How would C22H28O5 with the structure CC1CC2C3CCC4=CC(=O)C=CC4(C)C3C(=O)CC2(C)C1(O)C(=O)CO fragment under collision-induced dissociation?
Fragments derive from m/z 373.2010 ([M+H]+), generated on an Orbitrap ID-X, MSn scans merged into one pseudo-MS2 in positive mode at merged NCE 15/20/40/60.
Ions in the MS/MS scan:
mz_array = [147.0805, 171.0806, 152.0621, 159.0806, 355.1913, 178.0778, 373.2022, 337.1810, 121.0646, 309.1861, 176.0622, 279.1753]
intensity_array = [1.00, 0.62, 0.35, 0.28, 0.27, 0.25, 0.24, 0.20, 0.20, 0.20, 0.19, 0.19]
assignment = ["C10H11O+", "C12H11O+", "C12H8+", "C11H11O+", "C22H27O4+", "C14H10+", "C22H29O5+", "C22H25O3+", "C8H9O+", "C21H25O2+", "C14H8+", "C20H23O+"]
